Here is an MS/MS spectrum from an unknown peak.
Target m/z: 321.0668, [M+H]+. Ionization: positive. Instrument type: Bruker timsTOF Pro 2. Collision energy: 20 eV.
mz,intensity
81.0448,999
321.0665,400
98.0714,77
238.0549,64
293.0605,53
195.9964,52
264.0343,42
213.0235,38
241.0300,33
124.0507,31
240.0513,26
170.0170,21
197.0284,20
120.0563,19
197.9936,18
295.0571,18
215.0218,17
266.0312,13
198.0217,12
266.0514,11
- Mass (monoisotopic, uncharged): 320.0589
- Ion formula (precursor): C13H11ClFN6O+
- Fragment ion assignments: 241.0300 C9H7ClFN4O+; 98.0714 C4H8N3+; 81.0448 C4H5N2+
- Fragment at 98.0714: C4H8N3+
- Anyone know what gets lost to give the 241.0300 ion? C4H4N2
- What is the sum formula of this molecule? C13H10ClFN6O
- Sum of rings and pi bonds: 11
- functional_groups: amide, benzene ring, imidazole, aryl fluoride, aryl chloride
- Can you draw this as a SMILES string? N(Cc1ncc[nH]1)C(=O)c1cn(-c2cccc(Cl)c2F)nn1
